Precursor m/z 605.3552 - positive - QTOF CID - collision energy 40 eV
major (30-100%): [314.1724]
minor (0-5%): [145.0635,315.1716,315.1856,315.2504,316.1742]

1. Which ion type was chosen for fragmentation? [2M+Na]+
2. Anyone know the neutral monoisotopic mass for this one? 291.1834
3. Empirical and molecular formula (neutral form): C17H25NO3
4. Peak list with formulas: 314.1724 C17H25NNaO3+
5. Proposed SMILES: CCOc1ccc(CN(CC)C(=O)C2CCC2)cc1OC
